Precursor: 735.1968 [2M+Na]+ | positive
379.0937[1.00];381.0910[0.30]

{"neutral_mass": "356.1040", "formula": "C18H17ClN4O2", "instrument": "Bruker timsTOF Pro 2", "collision_energy": "20 eV", "ccs": "235.1"}
